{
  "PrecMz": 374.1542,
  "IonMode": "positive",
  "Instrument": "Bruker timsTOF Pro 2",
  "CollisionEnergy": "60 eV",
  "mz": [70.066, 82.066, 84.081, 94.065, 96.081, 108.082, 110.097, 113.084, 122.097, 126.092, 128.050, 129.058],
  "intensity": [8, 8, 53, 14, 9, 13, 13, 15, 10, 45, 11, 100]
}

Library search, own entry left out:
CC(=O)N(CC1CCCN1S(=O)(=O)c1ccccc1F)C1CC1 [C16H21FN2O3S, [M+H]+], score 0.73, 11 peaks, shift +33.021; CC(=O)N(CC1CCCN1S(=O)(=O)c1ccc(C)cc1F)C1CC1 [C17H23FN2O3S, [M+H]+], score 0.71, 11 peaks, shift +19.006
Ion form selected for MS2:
[M+H]+
Identify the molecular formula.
C19H23N3O3S
Top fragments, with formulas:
129.058 C9H7N+; 126.092 C7H12NO+; 113.084 C6H11NO+; 94.065 C6H8N+; 84.081 C5H10N+
Propose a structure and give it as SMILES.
CC(=O)N(CC1CCCN1S(=O)(=O)c1cccc2cnccc12)C1CC1
